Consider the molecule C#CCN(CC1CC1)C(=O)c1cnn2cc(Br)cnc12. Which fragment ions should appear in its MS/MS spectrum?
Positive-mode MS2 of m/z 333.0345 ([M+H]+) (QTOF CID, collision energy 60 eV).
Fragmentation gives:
mz,intensity,formula
90.022,91,
116.934,310,
117.033,904,C8H5O+
117.929,72,
118.017,100,
141.930,112,
143.945,231,
145.028,217,C7H3N3O+
168.940,363,
195.951,999,C6H3BrN3+
223.946,606,C7H3BrN3O+
Collision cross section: 164.4
